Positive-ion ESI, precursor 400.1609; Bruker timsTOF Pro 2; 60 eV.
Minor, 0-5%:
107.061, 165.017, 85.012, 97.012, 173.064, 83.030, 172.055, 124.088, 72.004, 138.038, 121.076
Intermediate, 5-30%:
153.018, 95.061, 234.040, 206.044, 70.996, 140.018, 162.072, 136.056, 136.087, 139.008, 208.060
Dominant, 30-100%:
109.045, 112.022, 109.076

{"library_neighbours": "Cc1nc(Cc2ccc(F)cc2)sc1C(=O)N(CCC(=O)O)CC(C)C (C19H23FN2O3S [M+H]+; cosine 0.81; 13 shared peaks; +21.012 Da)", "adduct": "[M+H]+", "formula": "C20H22FN5OS", "diagnostic_ions": "109.045 = fluorobenzyl", "groups": "amide; primary amine; benzene ring; pyrrolidine; pyrazole; thiazole; aryl fluoride", "smiles": "Cc1nc(Cc2ccc(F)cc2)sc1C(=O)N1CC(N)C(c2ccnn2C)C1"}
